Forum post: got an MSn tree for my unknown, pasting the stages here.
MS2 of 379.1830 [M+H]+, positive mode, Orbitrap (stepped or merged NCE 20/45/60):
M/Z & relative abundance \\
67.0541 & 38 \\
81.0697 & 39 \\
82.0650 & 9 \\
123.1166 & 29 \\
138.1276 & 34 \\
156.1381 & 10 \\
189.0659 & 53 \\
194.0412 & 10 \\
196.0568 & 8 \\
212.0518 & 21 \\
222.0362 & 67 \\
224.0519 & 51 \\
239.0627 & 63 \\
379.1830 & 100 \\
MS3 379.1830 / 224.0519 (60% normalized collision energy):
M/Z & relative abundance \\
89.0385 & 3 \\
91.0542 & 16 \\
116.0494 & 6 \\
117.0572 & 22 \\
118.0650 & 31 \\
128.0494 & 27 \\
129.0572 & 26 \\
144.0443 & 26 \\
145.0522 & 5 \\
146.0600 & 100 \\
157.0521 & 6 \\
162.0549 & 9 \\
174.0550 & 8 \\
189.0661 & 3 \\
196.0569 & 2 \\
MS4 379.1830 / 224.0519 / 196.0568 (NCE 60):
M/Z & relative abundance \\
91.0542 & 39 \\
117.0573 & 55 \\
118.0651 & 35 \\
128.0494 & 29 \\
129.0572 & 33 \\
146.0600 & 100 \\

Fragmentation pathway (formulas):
C20H25F2N2O3+, minus C9H17NO gives C11H8F2NO2+, minus CO gives C10H8F2NO+
{"formula": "C20H24F2N2O3", "smiles": "CC(C)(O)C1CCC(NC(=O)c2cnc3cc(OC(F)F)ccc3c2)CC1", "name": "HPGDS inhibitor 2"}
